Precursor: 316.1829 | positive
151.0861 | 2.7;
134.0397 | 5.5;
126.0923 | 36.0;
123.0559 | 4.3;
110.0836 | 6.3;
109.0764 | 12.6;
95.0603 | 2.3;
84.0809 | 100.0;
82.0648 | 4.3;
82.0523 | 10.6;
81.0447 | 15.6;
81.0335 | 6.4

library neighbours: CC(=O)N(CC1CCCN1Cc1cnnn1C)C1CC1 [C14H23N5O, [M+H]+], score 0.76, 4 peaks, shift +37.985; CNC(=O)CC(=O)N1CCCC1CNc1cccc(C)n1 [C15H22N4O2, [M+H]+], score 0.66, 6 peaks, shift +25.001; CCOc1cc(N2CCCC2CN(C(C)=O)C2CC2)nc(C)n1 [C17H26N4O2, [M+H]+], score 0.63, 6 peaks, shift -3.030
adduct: [M+H]+
formula: C18H22FN3O
smiles: CC(=O)N(CC1CCCN1Cc1ccc(C#N)cc1F)C1CC1
instrument: Bruker timsTOF Pro 2
collision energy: 60 eV
ccs: 173.2
